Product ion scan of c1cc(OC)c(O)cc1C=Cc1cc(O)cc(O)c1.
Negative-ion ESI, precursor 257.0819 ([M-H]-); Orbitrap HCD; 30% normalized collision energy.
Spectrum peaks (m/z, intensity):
	172.053	6
	224.047	8 [C14H8O3-]
	225.055	2 [C14H9O3-]
	241.050	100 [C14H9O4-]
	242.058	12 [C14H10O4-]
	257.081	4 [C15H13O4-]
